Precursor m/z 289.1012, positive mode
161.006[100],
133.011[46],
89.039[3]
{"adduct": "[M+H]+", "formula": "C15H16N2O2S", "smiles": "NC(=O)C1CCCN(C(=O)c2ccc3sccc3c2)C1", "instrument": "Bruker timsTOF Pro 2", "collision_energy": "40 eV", "ccs": "234.7"}
